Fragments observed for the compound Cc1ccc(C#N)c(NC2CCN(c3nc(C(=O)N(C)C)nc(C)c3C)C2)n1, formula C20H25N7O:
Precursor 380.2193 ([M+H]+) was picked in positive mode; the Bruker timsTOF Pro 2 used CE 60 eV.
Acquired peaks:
117.045(5%) = C7H5N2+;
134.074(5%) = C7H8N3+;
146.072(2%) = C8H8N3+;
157.064(2%);
157.077(2%) = C10H9N2+;
158.072(100%) = C9H8N3+;
169.077(3%) = C11H9N2+;
171.080(3%);
174.104(3%) = C10H12N3+;
184.088(3%) = C11H10N3+;
186.103(16%) = C11H12N3+
CCS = 191.9
